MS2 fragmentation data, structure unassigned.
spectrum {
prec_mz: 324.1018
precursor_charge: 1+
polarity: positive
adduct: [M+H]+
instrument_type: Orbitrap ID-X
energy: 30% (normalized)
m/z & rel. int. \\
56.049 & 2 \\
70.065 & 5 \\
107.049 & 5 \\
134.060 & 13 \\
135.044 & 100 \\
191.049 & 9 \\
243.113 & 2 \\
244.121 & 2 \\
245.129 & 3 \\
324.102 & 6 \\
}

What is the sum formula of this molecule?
C14H17N3O4S
What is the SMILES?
CCn1cc(S(=O)(=O)NCc2ccc(C(=O)O)cc2)nc1C
